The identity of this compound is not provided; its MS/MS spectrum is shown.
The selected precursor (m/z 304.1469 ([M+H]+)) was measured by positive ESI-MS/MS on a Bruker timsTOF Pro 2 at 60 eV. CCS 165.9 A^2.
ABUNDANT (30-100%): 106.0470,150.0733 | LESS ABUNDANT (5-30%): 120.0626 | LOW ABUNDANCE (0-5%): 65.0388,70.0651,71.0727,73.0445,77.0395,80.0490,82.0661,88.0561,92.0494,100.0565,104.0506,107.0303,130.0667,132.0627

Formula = C13H19F2N3O3
Rdbe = 5
Groups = tertiary amine
Smiles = FC1(F)COCCN(Cc2nnc(C3CCCOC3)o2)C1
